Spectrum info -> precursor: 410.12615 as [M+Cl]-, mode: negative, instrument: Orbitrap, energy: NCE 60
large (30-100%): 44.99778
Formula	C17H21F4N3O2
Smiles	CC(=O)NCC1CCN(C(=O)NCc2ccc(F)cc2C(F)(F)F)CC1
